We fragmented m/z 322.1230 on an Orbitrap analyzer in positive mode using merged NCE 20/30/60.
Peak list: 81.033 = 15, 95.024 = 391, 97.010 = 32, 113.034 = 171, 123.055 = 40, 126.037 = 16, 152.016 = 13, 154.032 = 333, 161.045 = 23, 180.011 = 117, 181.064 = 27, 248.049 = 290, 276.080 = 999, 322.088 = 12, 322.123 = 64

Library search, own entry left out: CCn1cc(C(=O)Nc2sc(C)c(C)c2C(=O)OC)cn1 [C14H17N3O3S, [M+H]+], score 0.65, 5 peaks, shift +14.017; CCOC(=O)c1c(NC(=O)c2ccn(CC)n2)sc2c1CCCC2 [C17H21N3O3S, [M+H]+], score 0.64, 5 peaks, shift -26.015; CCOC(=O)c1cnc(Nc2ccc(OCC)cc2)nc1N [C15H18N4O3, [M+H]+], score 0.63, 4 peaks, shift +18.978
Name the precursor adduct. [M+H]+
Neutral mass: 321.1147
Formula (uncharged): C15H19N3O3S
Which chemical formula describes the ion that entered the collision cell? C15H20N3O3S+
Calculate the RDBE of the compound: 8
